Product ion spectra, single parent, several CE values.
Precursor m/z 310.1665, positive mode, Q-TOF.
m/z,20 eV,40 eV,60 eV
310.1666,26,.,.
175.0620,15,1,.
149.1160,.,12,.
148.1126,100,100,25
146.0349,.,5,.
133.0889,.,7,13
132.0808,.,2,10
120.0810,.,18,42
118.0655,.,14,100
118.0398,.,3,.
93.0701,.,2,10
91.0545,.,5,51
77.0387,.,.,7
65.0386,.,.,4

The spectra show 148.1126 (C10H14N+) as the strongest signal at low energy, with 118.0655 (C8H8N+) taking its place at high energy.
Q: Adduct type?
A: [M+H]+
Q: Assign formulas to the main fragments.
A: 175.0620 C8H7N4O+; 148.1126 C10H14N+; 133.0889 C9H11N+; 132.0808 C9H10N+; 120.0810 C8H10N+; 118.0655 C8H8N+; 91.0545 C7H7+
Q: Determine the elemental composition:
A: C17H19N5O
Q: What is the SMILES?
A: CCN(C)c1ccccc1CNC(=O)c1nccn2ccnc12
